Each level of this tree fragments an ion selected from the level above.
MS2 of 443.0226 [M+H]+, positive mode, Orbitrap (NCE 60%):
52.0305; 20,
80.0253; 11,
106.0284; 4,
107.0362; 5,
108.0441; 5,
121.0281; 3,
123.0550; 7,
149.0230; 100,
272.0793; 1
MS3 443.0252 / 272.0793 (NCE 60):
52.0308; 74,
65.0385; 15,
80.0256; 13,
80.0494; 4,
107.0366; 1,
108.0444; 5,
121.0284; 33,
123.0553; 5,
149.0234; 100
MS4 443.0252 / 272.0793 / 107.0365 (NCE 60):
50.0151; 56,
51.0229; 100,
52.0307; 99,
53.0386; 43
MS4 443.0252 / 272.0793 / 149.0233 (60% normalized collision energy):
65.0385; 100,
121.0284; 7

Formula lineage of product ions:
C20H16BrN2O5+, minus C6H4BrO gives C14H12N2O4+, minus C8H7NO3 gives C6H5NO+
C20H16BrN2O5+, minus C6H4BrO gives C14H12N2O4+, minus C6H7N2O gives C8H5O3+
Composition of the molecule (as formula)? C20H15BrN2O5
What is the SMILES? O=C(NN=Cc1ccc(COc2ccc(Br)cc2)o1)c1ccc2c(c1)OCO2
